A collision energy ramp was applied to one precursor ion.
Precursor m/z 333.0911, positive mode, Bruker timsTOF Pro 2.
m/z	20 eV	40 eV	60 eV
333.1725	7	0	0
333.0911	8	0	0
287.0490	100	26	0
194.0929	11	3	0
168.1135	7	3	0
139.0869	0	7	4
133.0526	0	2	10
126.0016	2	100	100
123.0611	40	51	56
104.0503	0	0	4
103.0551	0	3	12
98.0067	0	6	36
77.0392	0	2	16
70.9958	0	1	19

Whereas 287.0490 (C14H11N2O3S+) is the most intense fragment under gentle conditions, 126.0016 (C5H4NOS+) prevails under harsh ones.
ADDUCT: [M+H]+
FORMULA: C16H16N2O4S
SMILES: CCOC(=O)c1ccc2c(c1)N(C(=O)c1scnc1C)CCO2
NAME: ethyl 4-(4-methyl-1,3-thiazole-5-carbonyl)-3,4-dihydro-2H-1,4-benzoxazine-6-carboxylate
